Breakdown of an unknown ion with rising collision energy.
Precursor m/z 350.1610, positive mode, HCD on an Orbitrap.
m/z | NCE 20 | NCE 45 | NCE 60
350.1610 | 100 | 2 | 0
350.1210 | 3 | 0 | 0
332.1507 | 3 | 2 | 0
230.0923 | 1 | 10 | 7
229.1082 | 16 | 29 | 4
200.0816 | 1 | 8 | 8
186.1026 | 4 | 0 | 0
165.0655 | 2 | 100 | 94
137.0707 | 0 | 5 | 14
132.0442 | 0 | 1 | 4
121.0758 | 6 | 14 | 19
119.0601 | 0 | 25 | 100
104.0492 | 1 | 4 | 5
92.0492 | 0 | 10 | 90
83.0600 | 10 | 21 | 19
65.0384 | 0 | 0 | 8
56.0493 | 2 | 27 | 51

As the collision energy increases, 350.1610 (C19H20N5O2+) gives way to 119.0601 (C7H7N2+) as the dominant ion.
Q: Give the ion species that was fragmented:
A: [M+H]+
Q: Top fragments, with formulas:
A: 230.0923 C12H12N3O2+; 121.0758 C7H9N2+; 119.0601 C7H7N2+; 83.0600 C4H7N2+
Q: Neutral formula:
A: C19H19N5O2
Q: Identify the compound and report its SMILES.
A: Cc1c(NC(=O)c2cc3c(nn2)CCC3)c(=O)n(-c2ccccc2)n1C
